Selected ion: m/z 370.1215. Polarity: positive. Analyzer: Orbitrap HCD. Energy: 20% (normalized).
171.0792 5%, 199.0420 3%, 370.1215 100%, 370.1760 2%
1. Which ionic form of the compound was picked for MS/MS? [M+H]+
2. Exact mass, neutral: 369.1147
3. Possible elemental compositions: C15H23F3NO2PS (+0.8 ppm), C19H19N3O3S (-1.3 ppm), C13H20N7O2PS (+1.5 ppm); 51 CHNOPSFCl formulas within 5 ppm
4. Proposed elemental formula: C19H19N3O3S
5. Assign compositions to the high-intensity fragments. 199.0420 C9H11O3S+
6. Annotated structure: CCCOc1ccc(S(=O)(=O)Nc2cccc(-c3cccnc3)n2)cc1
